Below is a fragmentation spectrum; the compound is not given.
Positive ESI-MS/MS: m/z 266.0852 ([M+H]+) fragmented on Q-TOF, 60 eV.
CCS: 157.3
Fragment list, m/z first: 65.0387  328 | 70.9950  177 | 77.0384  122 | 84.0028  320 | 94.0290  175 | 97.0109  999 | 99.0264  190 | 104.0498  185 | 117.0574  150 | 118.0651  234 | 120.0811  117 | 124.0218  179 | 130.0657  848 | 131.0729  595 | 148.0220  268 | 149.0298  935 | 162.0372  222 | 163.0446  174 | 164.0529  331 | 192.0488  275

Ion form [M+H]+; neutral M computed as 266.0852 - 1.0073 = 265.0779.
Taking C13H15NO3S from the 21 candidates at 10 ppm (+2.5 ppm error, RDBE 7).
The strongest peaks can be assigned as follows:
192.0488 C10H10NOS+, loss of C3H6O2 (methyl acetate or propionic acid)
164.0529 C9H10NS+, loss of C4H6O3
162.0372 C9H8NS+, loss of C4H8O3
149.0298 C8H7NS+, loss of C5H9O3
148.0220 C8H6NS+, loss of C5H10O3
124.0218 C6H6NS+, loss of C7H10O3
65.0387 C5H5+, loss of C8H11NO3S
Rough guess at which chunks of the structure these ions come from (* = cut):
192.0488 *C(C)(C)c1csc(-c2ccco2)n1
124.0218 *c1nc(C(*)(C)C)cs1
Spectrum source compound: o1cccc1-c1nc(C(C)(C)C(=O)OCC)cs1, C13H15NO3S.
